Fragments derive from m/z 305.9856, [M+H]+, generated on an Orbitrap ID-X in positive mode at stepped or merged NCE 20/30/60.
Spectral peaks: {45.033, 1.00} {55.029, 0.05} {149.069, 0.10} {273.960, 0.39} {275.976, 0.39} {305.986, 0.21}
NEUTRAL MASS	304.9774
PRECURSOR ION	C7H9IN5O+
FRAGMENTS	275.976 C6H7IN5+, 273.960 C6H5IN5+, 45.033 C2H5O+
NEUTRAL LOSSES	CH2O (formaldehyde) to 275.976; CH4O (methanol) to 273.960
FORMULA	C7H8IN5O
RDBE	6
GROUPS	methoxy; pyrazole
SMILES	COCn1ncnc1-n1cc(I)cn1
NAME	5-(4-iodo-1H-pyrazol-1-yl)-1-(methoxymethyl)-1H-1,2,4-triazole
